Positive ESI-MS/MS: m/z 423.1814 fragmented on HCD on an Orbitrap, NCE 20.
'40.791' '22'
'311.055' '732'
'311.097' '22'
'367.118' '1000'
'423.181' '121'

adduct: [M+H]+
candidate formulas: C16H33Cl2FN2O5 (-2.2 ppm), C25H26O6 (+2.8 ppm), C13H27ClN10O2S (+3.2 ppm), C19H27FN6S2 (+4.4 ppm); 84 CHNOPSFCl formulas within 5 ppm
formula: C25H26O6
fragments: 367.118 C21H19O6+; 311.055 C17H11O6+
np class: Shikimates and Phenylpropanoids; Isoflavonoids
name: 6,8-Diprenylorobol
smiles: CC(C)=CCc1c(O)c(CC=C(C)C)c2occ(-c3ccc(O)c(O)c3)c(=O)c2c1O
main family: Fabaceae
